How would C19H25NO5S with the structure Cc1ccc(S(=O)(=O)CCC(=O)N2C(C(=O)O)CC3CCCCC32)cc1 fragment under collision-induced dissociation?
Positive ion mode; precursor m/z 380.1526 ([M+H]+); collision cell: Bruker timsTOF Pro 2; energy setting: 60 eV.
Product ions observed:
67.0544:9 74.0236:5 77.0388:17 79.0543:6 81.0700:15 91.0545:19 95.0493:3 107.0855:5 111.0267:30 124.1123:68 139.0216:100 141.0188:6 170.1183:3
